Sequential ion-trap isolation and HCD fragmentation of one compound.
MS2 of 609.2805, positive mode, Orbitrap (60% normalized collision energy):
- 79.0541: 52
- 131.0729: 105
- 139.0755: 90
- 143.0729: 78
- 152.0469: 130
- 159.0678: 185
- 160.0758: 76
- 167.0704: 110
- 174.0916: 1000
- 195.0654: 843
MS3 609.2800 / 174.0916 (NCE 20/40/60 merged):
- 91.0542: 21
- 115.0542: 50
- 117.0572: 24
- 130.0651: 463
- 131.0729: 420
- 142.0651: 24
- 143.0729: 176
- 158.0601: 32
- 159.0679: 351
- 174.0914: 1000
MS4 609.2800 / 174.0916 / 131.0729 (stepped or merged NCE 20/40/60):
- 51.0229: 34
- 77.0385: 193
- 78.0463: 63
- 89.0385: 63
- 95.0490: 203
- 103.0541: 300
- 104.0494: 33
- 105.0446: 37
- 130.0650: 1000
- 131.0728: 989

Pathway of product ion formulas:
C33H41N2O9+, minus C22H29NO8 gives C11H12NO+, minus C2H3O gives C9H9N+
{"adduct": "[M+H]+", "formula": "C33H40N2O9", "name": "reserpine", "smiles": "COC(=O)C1C2CC3c4[nH]c5cc(OC)ccc5c4CCN3CC2CC(OC(=O)c2cc(OC)c(OC)c(OC)c2)C1OC"}
